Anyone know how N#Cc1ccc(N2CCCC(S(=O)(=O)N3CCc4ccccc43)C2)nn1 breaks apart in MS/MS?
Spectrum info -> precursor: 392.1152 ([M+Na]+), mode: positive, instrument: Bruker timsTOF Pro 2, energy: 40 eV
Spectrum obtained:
(91.059 | 10) "C4H11S+"
(107.049 | 12)
(107.087 | 10) "C8H11+"
(133.050 | 28) "C6H5N4+"
(135.081 | 11)
(141.056 | 8)
(143.059 | 7)
(159.065 | 26)
(183.078 | 10)
(187.097 | 100) "C10H11N4+"
(209.009 | 8)
(210.086 | 45)
Ion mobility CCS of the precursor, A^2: 191.7
